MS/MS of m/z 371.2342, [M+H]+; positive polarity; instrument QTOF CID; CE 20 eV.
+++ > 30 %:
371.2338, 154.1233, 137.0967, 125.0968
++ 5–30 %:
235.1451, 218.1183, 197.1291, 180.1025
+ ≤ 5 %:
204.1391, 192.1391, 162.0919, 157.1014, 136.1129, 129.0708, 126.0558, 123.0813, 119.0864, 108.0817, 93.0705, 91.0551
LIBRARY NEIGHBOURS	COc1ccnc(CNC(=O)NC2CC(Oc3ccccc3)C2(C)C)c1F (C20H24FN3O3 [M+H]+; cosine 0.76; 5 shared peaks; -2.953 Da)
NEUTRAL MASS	370.2256
CANDIDATE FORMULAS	C14H32ClFN6O2 (+2.7 ppm), C22H30N2O3 (+3.5 ppm), C12H28F2N8O3 (+4.5 ppm), C16H35FN2O4S (-8.7 ppm); 42 CHNOPSFCl formulas within 10 ppm
FORMULA	C22H30N2O3
FRAGMENTS	235.1451 C13H19N2O2+, 218.1183 C13H16NO2+, 197.1291 C10H17N2O2+, 180.1025 C10H14NO2+, 154.1233 C9H16NO+, 137.0967 C9H13O+, 126.0558 C6H8NO2+, 125.0968 C8H13O+
RDBE	9
SMILES	O=C(NCC1(c2ccccc2)CCOCC1)N1CC2(CCCO2)C1C1CC1
NAME	1-cyclopropyl-N-[(4-phenyloxan-4-yl)methyl]-5-oxa-2-azaspiro[3.4]octane-2-carboxamide
